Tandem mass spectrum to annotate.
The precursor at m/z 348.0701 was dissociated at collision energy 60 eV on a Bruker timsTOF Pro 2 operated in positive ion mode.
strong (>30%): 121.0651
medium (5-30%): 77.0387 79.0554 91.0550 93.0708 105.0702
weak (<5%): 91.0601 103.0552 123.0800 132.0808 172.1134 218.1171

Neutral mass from [M+Na]+: 348.0701 - 22.9892 = 325.0809 Da.
Entry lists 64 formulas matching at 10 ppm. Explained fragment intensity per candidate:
C15H19NO3S2 +0.8 ppm, 98%
C8H17ClN7O3P -3.1 ppm, 100%
C9H20N5O2PS2 +3.9 ppm, 100%
NOTE: C15H19NO3S2 and C8H17ClN7O3P tie on coverage -> reporting C15H19NO3S2 (+0.8 ppm, RDBE 7)
Annotated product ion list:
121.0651 C8H9O+, loss of C7H10NNaO2S2
105.0702 C8H9+, loss of C7H10NNaO3S2
93.0708 C7H9+, loss of C8H10NNaO3S2
91.0550 C7H7+, loss of C8H12NNaO3S2; benzyl/tropylium
79.0554 C6H7+, loss of C9H12NNaO3S2
77.0387 C6H5+, loss of C9H14NNaO3S2; phenyl
Substructures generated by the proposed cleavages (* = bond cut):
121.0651 *Cc1ccc(C)cc1O*
105.0702 *Cc1ccc(C)cc1*
93.0708 *c1ccc(C)cc1*
91.0550 *c1ccc(C)cc1*
Match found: C15H19NO3S2 / Cc1ccc(CNS(=O)(=O)c2ccsc2)c(OC(C)C)c1
